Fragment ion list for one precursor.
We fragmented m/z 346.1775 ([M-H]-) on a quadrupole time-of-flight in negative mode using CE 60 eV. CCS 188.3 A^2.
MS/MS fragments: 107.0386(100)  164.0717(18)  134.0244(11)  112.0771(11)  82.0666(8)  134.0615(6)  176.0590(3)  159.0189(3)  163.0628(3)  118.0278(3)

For [M-H]- the neutral molecule weighs 346.1775 + 1.0073 = 347.1848.
Formula: C18H25N3O4, +0.8 ppm, RDBE 8 (one of 35 candidates at 10 ppm).
Main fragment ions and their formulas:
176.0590 C9H8N2O2-, loss of C9H16NO2
164.0717 C9H10NO2-, loss of C9H14N2O2
159.0189 C8H3N2O2-, loss of C10H21NO2
134.0615 C8H8NO-, loss of C10H16N2O3
134.0244 C7H4NO2-, loss of C11H20N2O2
112.0771 C6H10NO-, loss of C12H14N2O3
107.0386 C6H5NO-, loss of C12H19N2O3
82.0666 C5H8N-, loss of C13H16N2O4
Taken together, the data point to 2-hydroxy-N-[2-(2-oxoazepan-1-yl)ethyl]-5-propanamidobenzamide (C18H25N3O4; CCC(=O)Nc1ccc(O)c(C(=O)NCCN2CCCCCC2=O)c1).
